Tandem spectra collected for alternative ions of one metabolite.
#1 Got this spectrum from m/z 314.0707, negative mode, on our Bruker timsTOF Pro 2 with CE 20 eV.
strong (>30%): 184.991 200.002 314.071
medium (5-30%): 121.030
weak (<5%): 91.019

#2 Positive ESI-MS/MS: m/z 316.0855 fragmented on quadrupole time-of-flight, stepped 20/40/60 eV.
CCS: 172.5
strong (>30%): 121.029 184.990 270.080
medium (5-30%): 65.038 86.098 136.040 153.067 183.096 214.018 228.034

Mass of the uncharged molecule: 315.0780 from 314.0707 as [M-H]-, 315.0782 from 316.0855 as [M+H]+.
1. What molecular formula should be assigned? C13H17NO6S
2. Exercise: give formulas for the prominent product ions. from the [M+H]+ precursor, 270.080 C12H16NO4S+, 214.018 C8H8NO4S+, 184.990 C7H5O4S+, 121.029 C7H5O2+, 65.038 C5H5+
3. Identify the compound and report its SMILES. CC(C)CC(NS(=O)(=O)c1cccc2c1OCO2)C(=O)O
4. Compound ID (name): (2R)-2-(1,3-dioxaindane-4-sulfonamido)-4-methylpentanoic acid
